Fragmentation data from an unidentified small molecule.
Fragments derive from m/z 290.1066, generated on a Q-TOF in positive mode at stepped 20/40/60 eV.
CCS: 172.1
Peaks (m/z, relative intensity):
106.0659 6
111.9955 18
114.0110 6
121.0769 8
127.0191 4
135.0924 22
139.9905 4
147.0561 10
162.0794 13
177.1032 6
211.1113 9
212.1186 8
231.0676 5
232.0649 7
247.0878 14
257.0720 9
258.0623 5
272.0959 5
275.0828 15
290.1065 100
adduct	[M+H]+
formula	C15H16ClN3O
smiles	CN(C)c1cccc(NC(=O)c2ccc(Cl)cn2)c1C
